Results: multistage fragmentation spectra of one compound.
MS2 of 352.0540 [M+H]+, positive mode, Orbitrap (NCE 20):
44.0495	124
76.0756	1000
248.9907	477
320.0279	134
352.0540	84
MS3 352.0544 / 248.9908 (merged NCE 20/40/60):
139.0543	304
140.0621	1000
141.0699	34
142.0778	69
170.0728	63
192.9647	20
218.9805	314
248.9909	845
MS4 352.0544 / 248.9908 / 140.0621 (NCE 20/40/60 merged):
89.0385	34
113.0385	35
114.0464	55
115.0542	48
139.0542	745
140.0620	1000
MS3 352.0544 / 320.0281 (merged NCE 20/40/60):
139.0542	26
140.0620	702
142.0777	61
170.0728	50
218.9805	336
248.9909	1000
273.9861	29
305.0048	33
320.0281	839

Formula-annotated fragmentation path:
C16H19BrNO3+, minus C4H9NO2 gives C12H10BrO+, minus CH2BrO gives C11H8+
C16H19BrNO3+, minus CH4O gives C15H15BrNO2+
Determine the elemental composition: C16H18BrNO3. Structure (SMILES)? COCCNC(=O)Cc1c(OC)ccc2cc(Br)ccc12.
